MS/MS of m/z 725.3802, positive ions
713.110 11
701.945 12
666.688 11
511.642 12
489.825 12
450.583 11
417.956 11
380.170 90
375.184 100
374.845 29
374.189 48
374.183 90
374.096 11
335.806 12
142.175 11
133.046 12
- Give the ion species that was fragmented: [2M+Na]+
- What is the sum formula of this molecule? C21H25N3O2
- Rings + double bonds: 11
- Instrument: Bruker timsTOF Pro 2
- Which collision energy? stepped 20/40/60 eV
- Collision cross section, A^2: 273.0
